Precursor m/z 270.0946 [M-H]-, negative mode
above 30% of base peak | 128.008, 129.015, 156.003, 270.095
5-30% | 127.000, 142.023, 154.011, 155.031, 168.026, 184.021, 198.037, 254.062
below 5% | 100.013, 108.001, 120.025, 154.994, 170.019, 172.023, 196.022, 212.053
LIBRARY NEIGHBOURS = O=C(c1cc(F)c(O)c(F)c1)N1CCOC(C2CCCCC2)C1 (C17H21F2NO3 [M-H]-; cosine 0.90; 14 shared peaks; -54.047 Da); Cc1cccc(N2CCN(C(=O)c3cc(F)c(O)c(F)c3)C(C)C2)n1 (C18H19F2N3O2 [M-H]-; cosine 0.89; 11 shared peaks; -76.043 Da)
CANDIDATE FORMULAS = C11H17F4NS (+0.3 ppm), C13H15F2NO3 (-0.5 ppm), C8H21N3O3S2 (-2.1 ppm), C8H19ClFN5S (-5.5 ppm); 23 CHNOPSFCl formulas within 10 ppm
FORMULA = C13H15F2NO3
FRAGMENTS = 198.037 C9H6F2NO2-; 156.003 C7H2F2O2-; 142.023 C7H4F2O-; 129.015 C6H3F2O-; 128.008 C6H2F2O-
GROUPS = amide, phenol, benzene ring, aryl fluoride
SMILES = CC1CCOCCN1C(=O)c1cc(F)c(O)c(F)c1
INSTRUMENT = Bruker timsTOF Pro 2
COLLISION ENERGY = 40 eV
CCS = 172.4
